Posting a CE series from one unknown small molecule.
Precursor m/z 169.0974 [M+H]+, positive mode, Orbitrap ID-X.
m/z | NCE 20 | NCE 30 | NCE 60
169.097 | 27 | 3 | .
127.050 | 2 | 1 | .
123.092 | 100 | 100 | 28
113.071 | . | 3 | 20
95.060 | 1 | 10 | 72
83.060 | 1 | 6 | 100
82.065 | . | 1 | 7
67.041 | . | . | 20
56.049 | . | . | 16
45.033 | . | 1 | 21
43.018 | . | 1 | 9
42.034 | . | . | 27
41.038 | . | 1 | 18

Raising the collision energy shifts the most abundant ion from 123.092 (C7H11N2+) to 83.060 (C4H7N2+).
Q: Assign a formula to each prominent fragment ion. 123.092 C7H11N2+; 113.071 C5H9N2O+; 95.060 C5H7N2+; 83.060 C4H7N2+; 45.033 C2H5O+; 41.038 C3H5+. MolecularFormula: C8H12N2O2. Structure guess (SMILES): CCC(C(=O)O)n1ccc(C)n1.
